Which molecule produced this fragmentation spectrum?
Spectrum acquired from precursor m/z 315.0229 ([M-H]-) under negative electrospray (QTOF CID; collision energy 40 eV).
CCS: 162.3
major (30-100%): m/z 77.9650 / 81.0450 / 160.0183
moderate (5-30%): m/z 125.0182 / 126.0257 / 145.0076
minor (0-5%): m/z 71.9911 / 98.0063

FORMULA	C10H12N4O4S2
SMILES	Cc1sc(CNS(=O)(=O)c2cnn(C)c2)nc1C(=O)O
